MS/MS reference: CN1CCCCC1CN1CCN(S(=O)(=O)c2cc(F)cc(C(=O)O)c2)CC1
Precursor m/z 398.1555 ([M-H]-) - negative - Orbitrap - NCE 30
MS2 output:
64.9697 = 0.03 | 157.9837 = 0.02 | 158.9915 = 0.11 | 260.1431 = 1.00 | 354.1652 = 0.18 | 398.1557 = 0.04
